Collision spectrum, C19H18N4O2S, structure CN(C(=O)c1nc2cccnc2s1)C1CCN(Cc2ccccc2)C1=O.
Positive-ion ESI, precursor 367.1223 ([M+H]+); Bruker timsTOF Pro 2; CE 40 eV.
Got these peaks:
M/Z | 91.0545 | 120.0810 | 135.0016 | 162.9967 | 203.1185
I | 100.0 | 3.1 | 4.6 | 7.3 | 18.6
